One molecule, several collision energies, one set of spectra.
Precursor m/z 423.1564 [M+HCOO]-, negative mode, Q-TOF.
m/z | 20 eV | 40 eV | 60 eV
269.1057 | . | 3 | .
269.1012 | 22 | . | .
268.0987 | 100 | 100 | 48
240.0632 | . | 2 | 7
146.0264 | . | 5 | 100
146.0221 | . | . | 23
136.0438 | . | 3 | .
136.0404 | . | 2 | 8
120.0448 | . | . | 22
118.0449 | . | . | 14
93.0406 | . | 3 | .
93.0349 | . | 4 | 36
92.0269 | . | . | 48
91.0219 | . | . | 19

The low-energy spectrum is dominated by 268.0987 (C16H14NO3-), the high-energy spectrum by 146.0264 (C8H4NO2-).
1. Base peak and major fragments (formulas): 268.0987 C16H14NO3-, 146.0264 C8H4NO2-, 120.0448 C7H6NO-, 93.0349 C6H5O-, 92.0269 C6H4O-
2. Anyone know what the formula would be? C22H22N2O4
3. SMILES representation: Cc1noc(C)c1COc1cccc(C(=O)NC2CCOc3ccccc32)c1
